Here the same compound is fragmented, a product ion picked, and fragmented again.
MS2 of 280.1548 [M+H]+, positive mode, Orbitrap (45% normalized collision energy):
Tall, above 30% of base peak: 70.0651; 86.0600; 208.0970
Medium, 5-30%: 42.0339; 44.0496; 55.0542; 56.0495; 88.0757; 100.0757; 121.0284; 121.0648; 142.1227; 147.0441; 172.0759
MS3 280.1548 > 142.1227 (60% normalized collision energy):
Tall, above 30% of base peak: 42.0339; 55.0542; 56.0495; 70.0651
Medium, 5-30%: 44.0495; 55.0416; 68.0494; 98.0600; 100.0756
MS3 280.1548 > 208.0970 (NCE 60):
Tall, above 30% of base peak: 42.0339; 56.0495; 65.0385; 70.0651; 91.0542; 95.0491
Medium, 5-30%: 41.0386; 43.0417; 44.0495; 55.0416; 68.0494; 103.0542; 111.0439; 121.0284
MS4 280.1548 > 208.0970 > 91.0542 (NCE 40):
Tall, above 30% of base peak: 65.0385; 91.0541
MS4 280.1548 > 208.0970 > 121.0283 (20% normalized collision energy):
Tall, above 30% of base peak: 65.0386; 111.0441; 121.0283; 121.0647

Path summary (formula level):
C15H22NO4+ -(C7H6O3)-> C8H16NO+
C15H22NO4+ -(C4H8O)-> C11H14NO3+ -(C4H7NO3)-> C7H7+
C15H22NO4+ -(C4H8O)-> C11H14NO3+ -(C4H9NO)-> C7H5O2+
1. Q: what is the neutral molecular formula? C15H21NO4
2. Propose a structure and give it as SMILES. CCC1COCCN1CCOc1cccc(C(=O)O)c1
